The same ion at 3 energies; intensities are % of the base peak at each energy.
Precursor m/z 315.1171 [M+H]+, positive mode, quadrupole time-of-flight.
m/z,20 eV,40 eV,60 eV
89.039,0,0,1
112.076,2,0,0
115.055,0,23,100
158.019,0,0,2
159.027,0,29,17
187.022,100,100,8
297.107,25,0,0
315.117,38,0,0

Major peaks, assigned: 297.107 C17H17N2OS+, 187.022 C11H7OS+, 159.027 C10H7S+. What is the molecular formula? C17H18N2O2S. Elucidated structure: CN1CCCC(NC(=O)c2cscc2-c2ccccc2)C1=O.
